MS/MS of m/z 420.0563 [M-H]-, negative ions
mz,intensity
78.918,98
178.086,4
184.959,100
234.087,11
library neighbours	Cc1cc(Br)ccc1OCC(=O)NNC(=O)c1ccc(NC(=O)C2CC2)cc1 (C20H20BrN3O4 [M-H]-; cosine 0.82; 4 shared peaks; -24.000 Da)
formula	C18H20BrN3O4
class	Phenol ethers
smiles	CC(CC(=O)NCc1ccco1)=NNC(=O)COc1ccc(C)cc1Br
instrument	Orbitrap ID-X
collision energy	merged NCE 15/20/60
